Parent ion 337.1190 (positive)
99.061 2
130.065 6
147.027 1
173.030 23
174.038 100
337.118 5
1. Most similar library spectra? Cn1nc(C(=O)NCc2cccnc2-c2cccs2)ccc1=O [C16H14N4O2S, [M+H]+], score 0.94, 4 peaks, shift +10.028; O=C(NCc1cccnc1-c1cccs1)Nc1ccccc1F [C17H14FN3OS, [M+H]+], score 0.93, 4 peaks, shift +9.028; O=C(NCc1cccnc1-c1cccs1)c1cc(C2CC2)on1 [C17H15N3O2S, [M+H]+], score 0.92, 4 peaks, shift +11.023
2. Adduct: [M+H]+
3. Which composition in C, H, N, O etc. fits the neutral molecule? C17H18F2N2OS
4. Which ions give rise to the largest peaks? 174.038 C10H8NS+; 173.030 C10H7NS+; 130.065 C9H8N+
5. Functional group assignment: amide, benzene ring, thiazole
6. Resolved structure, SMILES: O=C(NC(c1ccccc1)c1nccs1)C1CCC(F)(F)CC1
7. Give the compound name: 4,4-difluoro-N-[phenyl(1,3-thiazol-2-yl)methyl]cyclohexane-1-carboxamide
8. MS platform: Bruker timsTOF Pro 2
9. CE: stepped 20/40/60 eV
10. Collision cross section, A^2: 179.7
